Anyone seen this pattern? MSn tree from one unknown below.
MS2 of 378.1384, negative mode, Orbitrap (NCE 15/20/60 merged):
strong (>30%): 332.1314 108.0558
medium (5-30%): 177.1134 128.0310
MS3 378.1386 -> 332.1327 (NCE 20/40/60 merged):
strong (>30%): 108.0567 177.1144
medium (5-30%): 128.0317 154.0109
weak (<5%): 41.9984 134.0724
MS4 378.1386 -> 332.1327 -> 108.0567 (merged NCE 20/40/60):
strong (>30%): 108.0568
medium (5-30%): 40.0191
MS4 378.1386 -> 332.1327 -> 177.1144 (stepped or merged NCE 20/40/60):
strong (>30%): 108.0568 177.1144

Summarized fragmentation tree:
C17H18F2N5O3- -(CH2O2)-> C16H16F2N5O- -(C11H10F2N2O)-> C5H6N3-
C17H18F2N5O3- -(CH2O2)-> C16H16F2N5O- -(C7H3F2NO)-> C9H13N4-
adduct	[M+HCOO]-
formula	C16H17F2N5O
smiles	Cc1ccc(N2CCN(C(=O)Nc3cc(F)cc(F)c3)CC2)nn1
